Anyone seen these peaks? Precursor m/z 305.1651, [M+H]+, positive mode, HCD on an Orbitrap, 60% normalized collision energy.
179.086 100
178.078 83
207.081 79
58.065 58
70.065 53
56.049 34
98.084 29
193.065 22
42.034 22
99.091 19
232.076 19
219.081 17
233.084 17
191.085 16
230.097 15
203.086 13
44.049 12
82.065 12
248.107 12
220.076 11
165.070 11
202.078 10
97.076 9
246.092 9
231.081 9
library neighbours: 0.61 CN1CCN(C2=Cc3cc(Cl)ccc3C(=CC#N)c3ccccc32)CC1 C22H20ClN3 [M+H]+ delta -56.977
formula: C20H20N2O
fragments: 207.081 C15H11O+; 179.086 C14H11+; 178.078 C14H10+
smiles: CN1CCN(c2cc3ccccc3c(=O)c3ccccc23)CC1
